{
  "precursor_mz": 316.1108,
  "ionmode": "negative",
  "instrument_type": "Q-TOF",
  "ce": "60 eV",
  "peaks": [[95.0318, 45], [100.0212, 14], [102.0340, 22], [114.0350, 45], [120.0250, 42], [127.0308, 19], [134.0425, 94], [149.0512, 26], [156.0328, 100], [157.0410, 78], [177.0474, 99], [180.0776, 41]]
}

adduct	[M-H]-
formula	C16H16FN3O3
fragments	134.0425 C8H5FN-; 114.0350 C8H4N-; 95.0318 C6H4F-
smiles	C1(=O)CCCC(C(=O)Nc2nc(-c3ccccc3F)co2)N1C
